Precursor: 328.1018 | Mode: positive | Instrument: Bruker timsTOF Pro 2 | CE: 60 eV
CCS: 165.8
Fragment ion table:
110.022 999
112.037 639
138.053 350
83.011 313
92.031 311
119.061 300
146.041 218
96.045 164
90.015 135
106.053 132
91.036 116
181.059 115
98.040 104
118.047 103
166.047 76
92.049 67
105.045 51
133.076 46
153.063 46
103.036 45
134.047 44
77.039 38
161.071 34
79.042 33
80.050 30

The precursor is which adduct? [M+H]+. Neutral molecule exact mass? 327.0943. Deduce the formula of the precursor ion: C13H13F3N5O2+. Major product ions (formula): 138.053 C5H7F3N+, 112.037 C3H5F3N+, 110.022 C3H3F3N+, 92.031 C3H4F2N+, 83.011 C2H2F3+. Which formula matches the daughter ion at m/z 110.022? C3H3F3N+. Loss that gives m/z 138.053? C8H6N4O2. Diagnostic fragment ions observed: 77.039 = phenyl. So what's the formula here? C13H12F3N5O2. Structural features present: lactam, benzene ring, trifluoromethyl. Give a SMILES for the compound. C1CN(CC(F)(F)F)C(=O)C1n1nnn(-c2ccccc2)c1=O.
